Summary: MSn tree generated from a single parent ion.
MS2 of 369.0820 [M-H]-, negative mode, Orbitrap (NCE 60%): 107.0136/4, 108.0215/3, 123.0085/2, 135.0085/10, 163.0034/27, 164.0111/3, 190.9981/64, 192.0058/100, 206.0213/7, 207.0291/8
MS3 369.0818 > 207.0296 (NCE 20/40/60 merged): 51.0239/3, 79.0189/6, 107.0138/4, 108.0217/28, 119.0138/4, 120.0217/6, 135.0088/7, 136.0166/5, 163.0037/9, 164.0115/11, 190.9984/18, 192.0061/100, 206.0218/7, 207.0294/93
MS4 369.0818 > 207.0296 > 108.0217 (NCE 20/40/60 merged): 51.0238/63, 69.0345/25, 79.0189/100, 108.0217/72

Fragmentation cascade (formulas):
C16H17O10- -(C6H10O5)-> C10H7O5- -(C4H3O3)-> C6H4O2-
{"formula": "C16H18O10", "class": "Phenylpropanoids and polyketides > Coumarins and derivatives > Coumarin glycosides", "np_class": "Shikimates and Phenylpropanoids; Coumarins; Simple coumarins", "smiles": "COc1cc2ccc(=O)oc2c(OC2OC(CO)C(O)C(O)C2O)c1O", "name": "Fraxin"}
